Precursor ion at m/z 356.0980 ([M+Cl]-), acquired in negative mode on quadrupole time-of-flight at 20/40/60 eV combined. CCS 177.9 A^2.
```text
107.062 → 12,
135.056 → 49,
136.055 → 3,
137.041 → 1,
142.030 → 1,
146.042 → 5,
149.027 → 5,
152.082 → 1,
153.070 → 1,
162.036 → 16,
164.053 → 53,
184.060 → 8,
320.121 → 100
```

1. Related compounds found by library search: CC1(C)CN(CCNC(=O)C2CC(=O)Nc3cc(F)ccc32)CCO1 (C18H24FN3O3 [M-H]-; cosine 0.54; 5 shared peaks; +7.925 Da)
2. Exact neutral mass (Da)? 321.1289
3. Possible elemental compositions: C16H17F2N3O2 (-0.9 ppm), C9H17F2N9S (-3.0 ppm), C14H22F2NO3P (-6.0 ppm); 43 CHNOPSFCl formulas within 10 ppm
4. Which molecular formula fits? C16H17F2N3O2
5. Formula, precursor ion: C16H17ClF2N3O2-
6. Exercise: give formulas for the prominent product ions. 320.121 C16H16F2N3O2-, 162.036 C9H5FNO-, 135.056 C7H7N2O-
7. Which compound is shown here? 3-(2,5-difluorophenyl)-N-[3-(1H-imidazol-2-yl)oxolan-3-yl]propanamide
8. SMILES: O=C(CCc1cc(F)ccc1F)NC1(c2ncc[nH]2)CCOC1
